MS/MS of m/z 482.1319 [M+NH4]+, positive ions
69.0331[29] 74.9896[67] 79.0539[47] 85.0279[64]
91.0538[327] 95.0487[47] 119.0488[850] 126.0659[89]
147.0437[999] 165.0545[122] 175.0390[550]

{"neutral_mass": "464.0988", "formula": "C18H24O12S", "precursor_ion": "C18H28NO12S+", "fragments": "175.0390 C10H7O3+, 165.0545 C9H9O3+, 147.0437 C9H7O2+, 119.0488 C8H7O+, 74.9896 C2H3OS+", "np_class": "Terpenoids; Monoterpenoids", "smiles": "CSC(=O)OCC1=CC(O)C2C(C(=O)O)=COC(OC3OC(CO)C(O)C(O)C3O)C12", "name": "paederosidic acid", "main_genus": "Paederia", "instrument": "Orbitrap ID-X", "collision_energy": "60% (normalized)"}
